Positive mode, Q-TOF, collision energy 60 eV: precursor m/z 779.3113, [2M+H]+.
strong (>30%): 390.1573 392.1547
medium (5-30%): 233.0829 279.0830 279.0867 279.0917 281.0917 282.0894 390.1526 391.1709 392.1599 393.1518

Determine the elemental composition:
C20H24ClN3O3
What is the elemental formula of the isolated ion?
C40H49Cl2N6O6+
Which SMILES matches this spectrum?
Cc1ccc(-n2nc(C)c(CC(=O)N3CCCCC3C(=O)O)c2C)cc1Cl
